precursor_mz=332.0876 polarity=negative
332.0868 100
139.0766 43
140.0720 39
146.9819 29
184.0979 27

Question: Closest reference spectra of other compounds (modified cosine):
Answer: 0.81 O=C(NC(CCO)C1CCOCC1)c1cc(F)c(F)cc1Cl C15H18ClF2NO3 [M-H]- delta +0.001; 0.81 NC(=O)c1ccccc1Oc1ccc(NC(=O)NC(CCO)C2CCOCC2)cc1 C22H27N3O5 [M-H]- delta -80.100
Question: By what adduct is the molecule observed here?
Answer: [M-H]-
Question: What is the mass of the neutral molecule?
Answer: 333.0943
Question: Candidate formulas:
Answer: C15H18ClF2NO3 (+1.6 ppm), C8H20FN5O4S2 (+2.4 ppm), C16H11N7O2 (-7.6 ppm), C13H18Cl2FN5 (+7.6 ppm); 72 CHNOPSFCl formulas within 10 ppm
Question: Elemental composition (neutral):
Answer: C15H18ClF2NO3
Question: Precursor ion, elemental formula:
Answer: C15H17ClF2NO3-
Question: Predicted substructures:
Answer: amide; alcohol; benzene ring; aryl fluoride; aryl chloride
Question: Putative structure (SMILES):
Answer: c1c(F)c(Cl)cc(F)c1C(=O)NC(CCO)C1CCOCC1
Question: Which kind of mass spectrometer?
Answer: Bruker timsTOF Pro 2
Question: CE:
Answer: 20 eV
Question: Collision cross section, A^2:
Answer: 173.9
